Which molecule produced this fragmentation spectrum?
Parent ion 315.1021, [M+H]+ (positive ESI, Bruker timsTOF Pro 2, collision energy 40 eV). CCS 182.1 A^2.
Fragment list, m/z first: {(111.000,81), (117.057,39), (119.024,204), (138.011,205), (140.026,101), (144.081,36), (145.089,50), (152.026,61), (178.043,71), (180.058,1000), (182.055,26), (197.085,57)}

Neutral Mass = 314.0934
Precursor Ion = C16H16ClN4O+
Fragments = 197.085 C10H14ClN2+; 180.058 C10H11ClN+; 178.043 C10H9ClN+; 152.026 C8H7ClN+; 140.026 C7H7ClN+; 138.011 C7H5ClN+; 119.024 C6H3N2O+; 111.000 C6H4Cl+
Formula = C16H15ClN4O
Rdbe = 11
Groups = amide; aniline nitrogen; nitrile; benzene ring; pyrrolidine; aryl chloride
Name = N-[1-(3-chlorophenyl)pyrrolidin-3-yl]-4-cyano-1H-pyrrole-2-carboxamide
Smiles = N#Cc1c[nH]c(C(=O)NC2CCN(c3cccc(Cl)c3)C2)c1
